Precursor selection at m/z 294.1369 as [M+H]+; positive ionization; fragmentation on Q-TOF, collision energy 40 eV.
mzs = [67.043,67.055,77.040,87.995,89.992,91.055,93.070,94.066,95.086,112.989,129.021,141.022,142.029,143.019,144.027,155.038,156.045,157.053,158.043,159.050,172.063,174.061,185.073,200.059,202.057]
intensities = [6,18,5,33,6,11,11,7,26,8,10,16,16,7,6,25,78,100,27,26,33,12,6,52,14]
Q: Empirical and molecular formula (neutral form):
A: C15H20ClN3O
Q: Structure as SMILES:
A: CC(C)c1ncc(Cl)c(C(=O)NC(C2CC2)C2CC2)n1
